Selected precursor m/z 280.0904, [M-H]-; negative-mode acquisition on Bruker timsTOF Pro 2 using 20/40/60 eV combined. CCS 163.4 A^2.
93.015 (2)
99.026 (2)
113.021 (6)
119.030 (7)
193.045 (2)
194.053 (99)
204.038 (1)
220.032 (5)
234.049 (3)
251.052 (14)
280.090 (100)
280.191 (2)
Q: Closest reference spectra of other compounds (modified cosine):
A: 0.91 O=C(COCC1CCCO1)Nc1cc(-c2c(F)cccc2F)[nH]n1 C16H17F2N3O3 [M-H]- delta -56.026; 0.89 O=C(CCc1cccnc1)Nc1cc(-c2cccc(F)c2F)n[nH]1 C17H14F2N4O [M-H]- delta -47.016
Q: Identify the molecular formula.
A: C13H13F2N3O2
Q: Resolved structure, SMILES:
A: CCOCC(=O)Nc1cc(-c2cccc(F)c2F)n[nH]1
